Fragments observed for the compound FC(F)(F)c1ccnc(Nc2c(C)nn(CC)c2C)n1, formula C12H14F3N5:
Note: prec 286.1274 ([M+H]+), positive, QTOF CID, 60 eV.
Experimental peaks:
strong (>30%): 95.0610 144.0372 147.0168
medium (5-30%): 94.0407 102.0153 117.0266 120.0561 129.0260 164.0444 169.0450 188.0436 214.0594
Collision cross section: 161.6
